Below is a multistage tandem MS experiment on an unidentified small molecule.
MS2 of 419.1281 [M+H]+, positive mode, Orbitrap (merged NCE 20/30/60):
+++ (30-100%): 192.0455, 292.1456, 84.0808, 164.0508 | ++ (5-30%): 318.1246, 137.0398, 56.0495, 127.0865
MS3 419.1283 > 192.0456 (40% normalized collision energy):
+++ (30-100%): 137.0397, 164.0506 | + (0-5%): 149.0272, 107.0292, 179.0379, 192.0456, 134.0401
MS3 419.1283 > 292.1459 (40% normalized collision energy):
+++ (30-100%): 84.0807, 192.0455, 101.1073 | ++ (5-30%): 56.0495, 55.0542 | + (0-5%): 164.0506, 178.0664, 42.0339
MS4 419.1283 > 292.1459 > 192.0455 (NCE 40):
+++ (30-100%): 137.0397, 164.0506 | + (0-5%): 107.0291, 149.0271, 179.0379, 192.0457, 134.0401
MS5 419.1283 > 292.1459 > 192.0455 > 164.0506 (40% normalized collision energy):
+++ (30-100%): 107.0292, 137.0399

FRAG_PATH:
C20H21ClFN4O3+ -(C10H14ClN3O)-> C10H7FNO2+
C20H21ClFN4O3+ -(C5H2ClNO)-> C15H19FN3O2+ -(C5H12N2)-> C10H7FNO2+ -(CO)-> C9H7FNO+
formula	C20H20ClFN4O3
smiles	COc1ccc(F)c2[nH]c(C(=O)NC3CCN(C(=O)c4cc(Cl)c[nH]4)CC3)cc12
